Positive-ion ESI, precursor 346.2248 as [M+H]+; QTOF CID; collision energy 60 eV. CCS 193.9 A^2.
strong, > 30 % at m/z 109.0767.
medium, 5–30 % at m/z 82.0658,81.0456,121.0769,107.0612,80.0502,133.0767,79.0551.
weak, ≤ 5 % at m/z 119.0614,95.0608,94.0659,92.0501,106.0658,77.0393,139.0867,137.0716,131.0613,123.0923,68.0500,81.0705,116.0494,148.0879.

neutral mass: 345.2165
precursor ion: C18H28N5O2+
formula: C18H27N5O2
rdbe: 8
smiles: OCC1CN(C(=O)Cn2nc(C)cc2C)CC1c1cnn(C(C)C)c1
